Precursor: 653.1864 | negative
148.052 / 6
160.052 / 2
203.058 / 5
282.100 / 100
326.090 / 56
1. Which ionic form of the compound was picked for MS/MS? [2M-H]-
2. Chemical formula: C15H13N5O4
3. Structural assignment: O=C(O)c1cccc(C(=O)NCCc2nnc(-c3ccco3)[nH]2)n1
4. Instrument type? Bruker timsTOF Pro 2
5. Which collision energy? 20/40/60 eV combined
6. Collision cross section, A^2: 256.9
